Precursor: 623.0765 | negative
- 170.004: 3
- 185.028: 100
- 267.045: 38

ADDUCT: [2M-H]-
NEUTRAL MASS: 312.0416
FORMULA: C12H12N2O6S
FRAGMENTS: 267.045 C11H11N2O4S-, 185.028 C8H9O3S-
RDBE: 8
SMILES: N(c1cnoc1)S(=O)(=O)c1ccc(OC)c(CC(=O)O)c1
INSTRUMENT: Bruker timsTOF Pro 2
COLLISION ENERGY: 40 eV
CCS: 219.4
